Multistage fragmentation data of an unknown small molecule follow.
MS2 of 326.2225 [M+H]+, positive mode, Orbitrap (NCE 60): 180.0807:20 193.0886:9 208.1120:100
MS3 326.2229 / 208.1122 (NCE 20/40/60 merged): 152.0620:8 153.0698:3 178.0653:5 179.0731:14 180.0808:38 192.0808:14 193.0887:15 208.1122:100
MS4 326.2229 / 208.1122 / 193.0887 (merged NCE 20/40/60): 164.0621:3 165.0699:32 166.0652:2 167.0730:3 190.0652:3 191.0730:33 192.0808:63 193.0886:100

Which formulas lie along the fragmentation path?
C20H28N3O+, minus C5H14N2O gives C15H14N+, minus CH3 gives C14H11N+
Assigned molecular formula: C20H27N3O
Which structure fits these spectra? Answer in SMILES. CCn1c2ccccc2c2cc(CNCCNCC(C)O)ccc21
